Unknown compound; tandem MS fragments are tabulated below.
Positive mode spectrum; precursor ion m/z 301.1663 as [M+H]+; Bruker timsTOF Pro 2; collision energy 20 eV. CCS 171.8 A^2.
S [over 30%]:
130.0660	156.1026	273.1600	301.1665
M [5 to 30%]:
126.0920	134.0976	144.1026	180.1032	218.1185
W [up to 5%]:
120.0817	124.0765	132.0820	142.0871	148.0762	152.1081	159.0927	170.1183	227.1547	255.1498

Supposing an [M+H]+ ion, M works out to 301.1663 - 1.0073 = 300.1590 Da.
10 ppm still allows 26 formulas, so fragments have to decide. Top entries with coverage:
C8H22ClFN8O +0.4 ppm, 75%
C9H20N10S -1.0 ppm, 85%
C16H20N4O2 +1.3 ppm, 100%
C11H20F4N4O +5.7 ppm, 70%
C9H17FN10O +6.5 ppm, 100%
Result: C16H20N4O2 (+1.3 ppm, RDBE 9). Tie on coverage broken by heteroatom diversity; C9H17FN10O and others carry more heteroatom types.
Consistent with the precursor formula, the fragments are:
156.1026 C8H14NO2+, loss of C8H7N3
144.1026 C7H14NO2+, loss of C9H7N3
126.0920 C7H12NO+, loss of C9H9N3O
Rough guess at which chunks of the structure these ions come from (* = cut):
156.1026 *CN1CCCC1CCC(=O)O
144.1026 *N1CCCC1CCC(=O)O
126.0920 *C(=O)CCC1CCCN1*
Note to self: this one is O=C(O)CCC1CCCN1Cc1cn(-c2ccccc2)nn1, C16H20N4O2.
